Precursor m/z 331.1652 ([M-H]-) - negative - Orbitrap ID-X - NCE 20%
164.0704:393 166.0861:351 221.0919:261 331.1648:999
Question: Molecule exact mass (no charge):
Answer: 332.1736
Question: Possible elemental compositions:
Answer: C12H25N6O3P (-0.3 ppm), C9H23F3N8S (+1.9 ppm), C18H24N2O4 (-3.4 ppm); 18 CHNOPSFCl formulas within 5 ppm
Question: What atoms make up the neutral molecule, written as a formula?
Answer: C18H24N2O4
Question: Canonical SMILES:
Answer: COC(=O)c1ccc(NC(=O)CNC(=O)C2CCCCC2)c(C)c1
